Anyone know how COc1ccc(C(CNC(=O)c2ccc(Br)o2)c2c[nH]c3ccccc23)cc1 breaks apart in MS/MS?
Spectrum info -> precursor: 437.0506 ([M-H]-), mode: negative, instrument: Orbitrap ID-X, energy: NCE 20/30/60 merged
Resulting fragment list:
437.0479(340) [C22H18BrN2O3-], 234.0578(67), 220.0751(197) [C15H10NO-], 187.9336(306) [C5H3BrNO2-], 78.9181(999) [Br-], 41.9979(769) [CNO-]
